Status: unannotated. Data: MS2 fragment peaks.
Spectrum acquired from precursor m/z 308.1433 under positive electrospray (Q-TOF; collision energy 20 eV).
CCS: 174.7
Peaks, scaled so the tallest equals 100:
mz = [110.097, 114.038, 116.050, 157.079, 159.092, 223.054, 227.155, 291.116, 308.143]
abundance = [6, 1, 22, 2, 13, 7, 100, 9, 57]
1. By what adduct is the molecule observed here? [M+H]+
2. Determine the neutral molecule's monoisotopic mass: 307.1354
3. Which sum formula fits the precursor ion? C15H22N3O2S+
4. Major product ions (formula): 291.116 C15H19N2O2S+; 223.054 C10H11N2O2S+; 116.050 C8H6N+; 110.097 C7H12N+
5. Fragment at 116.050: C8H6N+
6. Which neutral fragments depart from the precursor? H3N (ammonia) to 291.116
7. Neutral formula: C15H21N3O2S
8. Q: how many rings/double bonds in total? 7
9. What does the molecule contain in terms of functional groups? primary amine, nitrile, sulfonamide, benzene ring, piperidine
10. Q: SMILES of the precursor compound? CC(N)C1CCCN(S(=O)(=O)Cc2cccc(C#N)c2)C1
